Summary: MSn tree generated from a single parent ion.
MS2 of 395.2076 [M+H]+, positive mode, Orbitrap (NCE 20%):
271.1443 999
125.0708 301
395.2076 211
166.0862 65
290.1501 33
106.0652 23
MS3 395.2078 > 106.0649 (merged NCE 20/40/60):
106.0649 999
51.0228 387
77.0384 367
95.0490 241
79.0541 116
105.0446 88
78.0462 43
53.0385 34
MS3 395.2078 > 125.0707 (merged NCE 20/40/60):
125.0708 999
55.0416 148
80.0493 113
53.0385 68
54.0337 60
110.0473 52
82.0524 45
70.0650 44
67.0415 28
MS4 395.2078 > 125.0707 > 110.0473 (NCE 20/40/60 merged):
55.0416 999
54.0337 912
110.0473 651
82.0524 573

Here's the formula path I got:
C22H27N4O3+ -(C15H19N3O3)-> C7H8N+
C22H27N4O3+ -(C16H18N2O2)-> C6H9N2O+ -(CH3)-> C5H6N2O+
FORMULA: C22H26N4O3
SMILES: CCc1cnc(OC2CCN(C(=O)C3CC(=O)N(c4ccccc4)C3)CC2)nc1
